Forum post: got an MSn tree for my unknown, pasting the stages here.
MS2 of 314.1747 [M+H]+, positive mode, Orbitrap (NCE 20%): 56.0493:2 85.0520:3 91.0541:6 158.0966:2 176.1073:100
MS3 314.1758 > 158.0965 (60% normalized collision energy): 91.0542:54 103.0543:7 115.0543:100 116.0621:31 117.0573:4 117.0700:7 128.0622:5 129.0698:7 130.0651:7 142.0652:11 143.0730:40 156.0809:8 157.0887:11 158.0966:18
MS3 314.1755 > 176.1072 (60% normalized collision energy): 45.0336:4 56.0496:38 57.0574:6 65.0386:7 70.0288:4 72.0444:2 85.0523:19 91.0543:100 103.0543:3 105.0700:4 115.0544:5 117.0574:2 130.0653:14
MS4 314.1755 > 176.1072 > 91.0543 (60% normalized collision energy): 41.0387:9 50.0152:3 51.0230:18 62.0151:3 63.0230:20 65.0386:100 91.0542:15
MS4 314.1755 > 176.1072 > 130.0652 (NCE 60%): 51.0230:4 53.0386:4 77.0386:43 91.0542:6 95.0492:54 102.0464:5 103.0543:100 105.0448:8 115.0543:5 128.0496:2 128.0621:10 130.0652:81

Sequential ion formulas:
C19H24NO3+ -(C8H12O3)-> C11H12N+
C19H24NO3+ -(C8H10O2)-> C11H14NO+ -(C4H7NO)-> C7H7+
C19H24NO3+ -(C8H10O2)-> C11H14NO+ -(C2H6O)-> C9H8N+
What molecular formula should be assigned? C19H23NO3
Resolved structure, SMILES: CCOc1ccccc1OC(c1ccccc1)C1CNCCO1
Which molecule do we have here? Reboxetine
